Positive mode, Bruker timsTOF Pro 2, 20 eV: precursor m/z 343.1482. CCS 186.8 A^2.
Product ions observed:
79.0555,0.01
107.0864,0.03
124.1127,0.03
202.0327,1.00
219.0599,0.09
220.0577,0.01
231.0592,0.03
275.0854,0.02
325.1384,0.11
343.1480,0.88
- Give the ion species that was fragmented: [M+H]+
- Identify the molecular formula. C19H22N2O2S
- Best-matching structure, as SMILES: Cc1nc(-c2ccc(C(=O)N3CCC(O)CC34CCC4)cc2)cs1
